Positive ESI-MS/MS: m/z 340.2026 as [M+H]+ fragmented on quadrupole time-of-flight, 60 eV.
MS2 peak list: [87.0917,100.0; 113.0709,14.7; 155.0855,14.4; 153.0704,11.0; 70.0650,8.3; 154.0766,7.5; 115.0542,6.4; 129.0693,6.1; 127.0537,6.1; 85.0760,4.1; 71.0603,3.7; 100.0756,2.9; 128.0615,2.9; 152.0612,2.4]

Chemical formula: C20H25N3O2
Q: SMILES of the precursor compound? CCC(=O)N1CCN(C(=O)NCCc2cccc3ccccc23)CC1
